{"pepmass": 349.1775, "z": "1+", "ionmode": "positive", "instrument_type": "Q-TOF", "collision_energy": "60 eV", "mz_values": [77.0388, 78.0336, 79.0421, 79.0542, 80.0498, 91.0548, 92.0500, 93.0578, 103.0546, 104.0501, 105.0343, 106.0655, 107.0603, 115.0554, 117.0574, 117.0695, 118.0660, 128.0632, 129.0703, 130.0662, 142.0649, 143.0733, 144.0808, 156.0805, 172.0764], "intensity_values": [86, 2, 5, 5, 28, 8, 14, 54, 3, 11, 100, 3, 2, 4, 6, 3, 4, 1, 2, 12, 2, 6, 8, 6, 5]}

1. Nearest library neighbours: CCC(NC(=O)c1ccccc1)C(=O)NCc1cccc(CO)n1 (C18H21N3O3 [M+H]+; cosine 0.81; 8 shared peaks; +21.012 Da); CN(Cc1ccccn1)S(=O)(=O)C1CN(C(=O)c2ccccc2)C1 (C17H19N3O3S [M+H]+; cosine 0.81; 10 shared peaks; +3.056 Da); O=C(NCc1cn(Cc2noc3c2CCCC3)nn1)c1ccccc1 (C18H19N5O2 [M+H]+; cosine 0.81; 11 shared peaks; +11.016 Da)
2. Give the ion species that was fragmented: [M+H]+
3. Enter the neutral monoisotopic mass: 348.1699
4. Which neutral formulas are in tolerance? C19H20N6O (+1.0 ppm), C14H26FN4O3P (-7.0 ppm), C13H25ClN6O3 (+7.3 ppm); 56 CHNOPSFCl formulas within 10 ppm
5. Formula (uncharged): C19H20N6O
6. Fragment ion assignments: 144.0808 C10H10N+, 130.0662 C9H8N+, 105.0343 C7H5O+, 104.0501 C7H6N+, 93.0578 C6H7N+, 92.0500 C6H6N+, 80.0498 C5H6N+, 77.0388 C6H5+
7. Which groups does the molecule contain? amide, benzene ring, pyridine
8. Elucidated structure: O=C(NC1(c2nnn(Cc3ccncc3)n2)CCCC1)c1ccccc1
